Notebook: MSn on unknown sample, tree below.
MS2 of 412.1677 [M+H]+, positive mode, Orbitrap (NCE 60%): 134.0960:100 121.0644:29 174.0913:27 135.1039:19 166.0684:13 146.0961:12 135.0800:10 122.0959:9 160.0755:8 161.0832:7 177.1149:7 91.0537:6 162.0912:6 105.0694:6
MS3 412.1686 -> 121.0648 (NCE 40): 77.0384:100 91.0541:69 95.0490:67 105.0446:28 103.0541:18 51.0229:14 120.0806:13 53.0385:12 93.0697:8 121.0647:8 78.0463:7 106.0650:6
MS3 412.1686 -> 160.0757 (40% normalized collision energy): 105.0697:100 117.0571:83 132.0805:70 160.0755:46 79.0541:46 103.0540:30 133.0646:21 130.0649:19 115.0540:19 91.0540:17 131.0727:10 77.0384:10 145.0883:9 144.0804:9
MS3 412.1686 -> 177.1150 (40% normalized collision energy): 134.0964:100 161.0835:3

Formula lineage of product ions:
C22H26N3O3S+ -(C14H17N3O2S)-> C8H9O+
C22H26N3O3S+ -(C12H16N2O2S)-> C10H10NO+
C22H26N3O3S+ -(C11H11N2O2S)-> C11H15NO+
Neutral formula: C22H25N3O3S
Compound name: 2-({5-[(2,6-dimethylphenoxy)methyl]-1,3,4-oxadiazol-2-yl}sulfanyl)-N-(2,4,6-trimethylphenyl)acetamide
Structure, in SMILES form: Cc1cc(C)c(NC(=O)CSc2nnc(COc3c(C)cccc3C)o2)c(C)c1
